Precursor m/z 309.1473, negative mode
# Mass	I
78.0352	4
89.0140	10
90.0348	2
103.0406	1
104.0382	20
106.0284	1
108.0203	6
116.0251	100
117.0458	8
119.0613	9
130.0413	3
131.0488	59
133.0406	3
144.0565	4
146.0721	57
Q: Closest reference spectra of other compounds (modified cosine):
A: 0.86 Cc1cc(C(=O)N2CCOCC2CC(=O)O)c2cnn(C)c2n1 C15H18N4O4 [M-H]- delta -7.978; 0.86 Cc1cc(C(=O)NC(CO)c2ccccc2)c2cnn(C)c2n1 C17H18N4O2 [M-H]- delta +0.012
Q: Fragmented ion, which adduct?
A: [M-H]-
Q: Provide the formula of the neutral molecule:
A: C16H18N6O
Q: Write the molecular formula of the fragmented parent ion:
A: C16H17N6O-
Q: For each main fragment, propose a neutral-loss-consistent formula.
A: 146.0721 C8H8N3-; 119.0613 C7H7N2-; 117.0458 C7H5N2-; 116.0251 C6H2N3-; 108.0203 C4H2N3O-; 104.0382 C6H4N2-; 89.0140 C5HN2-; 78.0352 C5H4N-
Q: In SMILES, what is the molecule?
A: Cc1cc(C(=O)Nc2ccnn2CC2CC2)c2cnn(C)c2n1
Q: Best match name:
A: N-[1-(cyclopropylmethyl)-1H-pyrazol-5-yl]-1,6-dimethyl-1H-pyrazolo[3,4-b]pyridine-4-carboxamide
Q: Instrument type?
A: Bruker timsTOF Pro 2
Q: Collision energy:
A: 60 eV
Q: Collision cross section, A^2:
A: 178.0
